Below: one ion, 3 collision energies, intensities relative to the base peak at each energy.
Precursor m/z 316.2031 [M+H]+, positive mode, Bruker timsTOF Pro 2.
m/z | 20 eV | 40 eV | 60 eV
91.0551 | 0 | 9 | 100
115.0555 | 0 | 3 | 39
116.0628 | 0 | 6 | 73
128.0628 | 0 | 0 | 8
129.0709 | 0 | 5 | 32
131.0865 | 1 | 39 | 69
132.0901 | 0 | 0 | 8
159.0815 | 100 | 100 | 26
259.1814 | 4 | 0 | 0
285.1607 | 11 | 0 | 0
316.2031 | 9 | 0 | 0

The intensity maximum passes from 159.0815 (C11H11O+) at low energy to 91.0551 (C7H7+) at high energy.
formula: C18H25N3O2
smiles: CNC(=O)NC1CCN(C(=O)c2ccc(C)c3c2CCC3)CC1
